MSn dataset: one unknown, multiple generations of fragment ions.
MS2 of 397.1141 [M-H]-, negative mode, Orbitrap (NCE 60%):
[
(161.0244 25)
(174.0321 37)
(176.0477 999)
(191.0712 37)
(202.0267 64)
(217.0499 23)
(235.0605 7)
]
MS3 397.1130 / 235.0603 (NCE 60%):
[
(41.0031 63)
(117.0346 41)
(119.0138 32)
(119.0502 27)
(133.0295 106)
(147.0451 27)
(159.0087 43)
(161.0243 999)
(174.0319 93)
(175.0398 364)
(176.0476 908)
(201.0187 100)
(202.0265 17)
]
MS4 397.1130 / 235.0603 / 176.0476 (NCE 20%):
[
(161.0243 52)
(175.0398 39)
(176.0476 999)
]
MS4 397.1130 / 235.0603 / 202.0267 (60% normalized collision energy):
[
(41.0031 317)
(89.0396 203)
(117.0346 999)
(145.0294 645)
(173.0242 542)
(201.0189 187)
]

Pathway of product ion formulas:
C18H21O10-, minus C6H10O5 gives C12H11O5-, minus C2H3O2 gives C10H8O3-
C18H21O10-, minus C6H10O5 gives C12H11O5-, minus CH5O gives C11H6O4-
Formula	C18H22O10
Smiles	COc1cc2occc2c(OC2OC(CO)C(O)C(O)C2O)c1CCC(=O)O
